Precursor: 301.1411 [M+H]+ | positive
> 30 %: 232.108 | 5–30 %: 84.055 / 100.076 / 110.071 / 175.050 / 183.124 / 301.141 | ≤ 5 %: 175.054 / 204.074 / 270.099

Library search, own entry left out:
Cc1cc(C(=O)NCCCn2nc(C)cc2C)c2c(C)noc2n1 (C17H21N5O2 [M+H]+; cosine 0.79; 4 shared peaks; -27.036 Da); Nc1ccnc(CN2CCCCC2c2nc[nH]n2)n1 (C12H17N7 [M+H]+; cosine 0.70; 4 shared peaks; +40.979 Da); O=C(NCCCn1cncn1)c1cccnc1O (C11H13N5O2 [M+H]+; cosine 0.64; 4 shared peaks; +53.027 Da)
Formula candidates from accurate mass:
C14H16N6O2 (+1.2 ppm), C18H20O4 (-7.8 ppm), C14H18F6 (+8.5 ppm); 35 CHNOPSFCl formulas within 10 ppm
So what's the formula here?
C14H16N6O2
Enter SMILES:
Cc1cc(C(=O)NCCCn2cncn2)c2c(C)noc2n1
Which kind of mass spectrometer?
Bruker timsTOF Pro 2
Collision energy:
20 eV
CCS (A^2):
177.6
